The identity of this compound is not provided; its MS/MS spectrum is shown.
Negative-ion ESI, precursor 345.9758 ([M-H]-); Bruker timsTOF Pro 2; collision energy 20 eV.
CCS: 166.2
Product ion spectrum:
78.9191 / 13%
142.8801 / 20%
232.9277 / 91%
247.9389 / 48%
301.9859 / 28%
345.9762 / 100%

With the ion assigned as [M-H]-, the free molecule has mass 345.9758 + 1.0073 = 346.9831.
Allowing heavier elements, C12H14BrNO4S fits at +1.1 ppm (RDBE 6).
Explained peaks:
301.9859 C11H13BrNO2S-, loss of carbon dioxide (CO2)
247.9389 C7H7BrNO2S-, loss of C5H6O2
232.9277 C7H6BrO2S-, loss of C5H7NO2
78.9191 Br-, loss of C12H13NO4S; bromide
Fragment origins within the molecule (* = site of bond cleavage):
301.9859 *C1CC(NS(=O)(=O)c2ccc(C)cc2Br)C1
247.9389 *NS(=O)(=O)c1ccc(C)cc1Br
232.9277 *S(=O)(=O)c1ccc(C)cc1Br
These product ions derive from Cc1ccc(S(=O)(=O)NC2CC(C(=O)O)C2)c(Br)c1, molecular formula C12H14BrNO4S.
